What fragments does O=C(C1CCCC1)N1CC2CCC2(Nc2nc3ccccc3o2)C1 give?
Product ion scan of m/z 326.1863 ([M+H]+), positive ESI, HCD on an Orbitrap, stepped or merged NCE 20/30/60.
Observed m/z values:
ms2 = [(326.1862, 100), (230.1290, 98), (69.0698, 86), (96.0807, 65), (135.0553, 43), (192.1384, 17), (79.0541, 15), (213.1024, 13)]
